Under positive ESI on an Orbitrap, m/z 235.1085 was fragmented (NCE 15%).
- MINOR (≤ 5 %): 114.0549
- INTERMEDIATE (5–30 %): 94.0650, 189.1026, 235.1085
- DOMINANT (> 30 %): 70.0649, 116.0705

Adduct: [M+H]+
Formula: C12H14N2O3
Smiles: O=C(O)C1CCCN1C(=O)Nc1ccccc1
